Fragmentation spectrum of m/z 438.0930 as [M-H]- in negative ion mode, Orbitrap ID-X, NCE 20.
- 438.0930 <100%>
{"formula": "C22H18FN3O4S", "precursor_ion": "C22H17FN3O4S-"}
